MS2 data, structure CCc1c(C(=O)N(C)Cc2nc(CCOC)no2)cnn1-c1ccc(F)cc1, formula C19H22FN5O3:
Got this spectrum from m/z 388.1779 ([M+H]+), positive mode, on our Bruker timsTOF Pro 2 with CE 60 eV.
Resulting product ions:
```text
(95.030, 10.3)
(122.040, 10.2)
(134.041, 19.7)
(147.047, 12.0)
(148.054, 11.5)
(150.072, 17.9)
(161.055, 10.9)
(162.072, 8.9)
(173.052, 10.4)
(174.059, 43.5)
(189.047, 8.6)
(201.046, 17.2)
(202.054, 100.0)
(217.078, 83.3)
```
Collision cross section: 182.1
